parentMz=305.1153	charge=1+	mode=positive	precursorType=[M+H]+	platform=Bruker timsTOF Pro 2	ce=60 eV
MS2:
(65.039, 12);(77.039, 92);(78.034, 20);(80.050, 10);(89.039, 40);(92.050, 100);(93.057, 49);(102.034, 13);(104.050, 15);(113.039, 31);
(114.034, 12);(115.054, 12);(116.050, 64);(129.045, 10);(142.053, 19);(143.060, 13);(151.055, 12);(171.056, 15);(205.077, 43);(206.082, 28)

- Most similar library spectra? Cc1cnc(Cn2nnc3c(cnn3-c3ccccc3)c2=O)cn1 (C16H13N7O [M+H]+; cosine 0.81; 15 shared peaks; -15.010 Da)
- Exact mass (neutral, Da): 304.1073
- Candidate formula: C16H12N6O
- Any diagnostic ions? 77.039 = phenyl
- RDBE: 14
- Which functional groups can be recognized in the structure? benzene ring; pyridine; pyrazole
- Predicted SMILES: O=c1c2cnn(-c3ccccc3)c2nnn1Cc1ccccn1
- Annotated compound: 7-phenyl-3-[(pyridin-2-yl)methyl]-3H,4H,7H-pyrazolo[3,4-d][1,2,3]triazin-4-one
